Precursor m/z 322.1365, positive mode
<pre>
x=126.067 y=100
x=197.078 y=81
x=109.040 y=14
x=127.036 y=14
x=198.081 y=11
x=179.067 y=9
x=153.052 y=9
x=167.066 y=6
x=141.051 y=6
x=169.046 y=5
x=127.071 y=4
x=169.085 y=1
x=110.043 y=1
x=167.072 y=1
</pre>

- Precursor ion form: [M+H]+
- Monoisotopic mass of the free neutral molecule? 321.1289
- Possible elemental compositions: C16H17F2N3O2 (+1.1 ppm), C18H21ClFNO (-1.1 ppm), C11H18ClF2N7 (+3.7 ppm), C19H16FN3O (+4.6 ppm), C10H22ClF2N3O4 (+7.9 ppm); 42 CHNOPSFCl formulas within 10 ppm
- Give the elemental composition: C16H17F2N3O2
- Label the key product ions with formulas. 197.078 C11H11F2O+, 179.067 C11H9F2+, 127.036 C7H5F2+, 126.067 C5H8N3O+, 109.040 C5H5N2O+
- From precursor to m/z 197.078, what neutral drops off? C5H7N3O
- RDBE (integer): 9
- Functional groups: amide; benzene ring; pyrazole; aryl fluoride
- Best-matching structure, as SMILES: Cn1cc(C(=O)NC2(c3ccc(F)cc3F)CCOCC2)cn1
- Molecule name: N-[4-(2,4-difluorophenyl)oxan-4-yl]-1-methyl-1H-pyrazole-4-carboxamide
- Which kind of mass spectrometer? Bruker timsTOF Pro 2
- Which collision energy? 20 eV
- CCS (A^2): 241.6
